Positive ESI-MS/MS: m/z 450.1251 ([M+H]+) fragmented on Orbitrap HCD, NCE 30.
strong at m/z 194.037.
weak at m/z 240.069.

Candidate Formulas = C21H24ClN3O4S (+0.5 ppm), C15H20FN5O10 (-3.6 ppm), C12H24ClN5O11 (+3.9 ppm); 140 CHNOPSFCl formulas within 5 ppm
Formula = C21H24ClN3O4S
Fragments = 194.037 C10H9ClNO+
Groups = amide, lactam, sulfonamide, benzene ring, aryl chloride
Smiles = C1C(=O)N(c2ccc(Cl)cc2)CC1NC(=O)c1ccc(S(=O)(=O)N(CC)CC)cc1
